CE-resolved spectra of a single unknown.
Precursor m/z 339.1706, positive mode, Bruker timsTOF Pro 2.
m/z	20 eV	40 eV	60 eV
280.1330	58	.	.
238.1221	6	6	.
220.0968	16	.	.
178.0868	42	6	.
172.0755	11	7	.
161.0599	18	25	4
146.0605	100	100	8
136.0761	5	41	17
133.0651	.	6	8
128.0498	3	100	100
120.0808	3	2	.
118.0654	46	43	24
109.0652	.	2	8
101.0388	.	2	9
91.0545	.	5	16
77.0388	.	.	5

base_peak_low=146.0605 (C9H8NO+); base_peak_high=128.0498 (C9H6N+)
adduct	[M+H]+
fragments	280.1330 C18H18NO2+; 220.0968 C12H14NO3+; 178.0868 C10H12NO2+; 172.0755 C11H10NO+; 161.0599 C10H9O2+; 146.0605 C9H8NO+; 136.0761 C8H10NO+; 128.0498 C9H6N+
formula	C20H22N2O3
smiles	COc1ccc(C(CC(=O)N2CCc3ccccc32)NC(C)=O)cc1
name	N-[3-(2,3-dihydro-1H-indol-1-yl)-1-(4-methoxyphenyl)-3-oxopropyl]acetamide
